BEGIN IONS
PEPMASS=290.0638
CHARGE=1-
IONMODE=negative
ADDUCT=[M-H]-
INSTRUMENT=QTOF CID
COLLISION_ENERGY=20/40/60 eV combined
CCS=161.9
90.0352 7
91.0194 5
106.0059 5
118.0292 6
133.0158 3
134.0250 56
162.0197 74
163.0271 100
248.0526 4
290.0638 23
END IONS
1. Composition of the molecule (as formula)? C15H11F2NO3
2. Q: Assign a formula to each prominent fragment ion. 163.0271 C8H5NO3-; 162.0197 C8H4NO3-; 134.0250 C7H4NO2-
3. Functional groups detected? lactam; benzene ring; aryl fluoride
4. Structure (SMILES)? O=C1COc2cccc(OCc3ccc(F)c(F)c3)c2N1
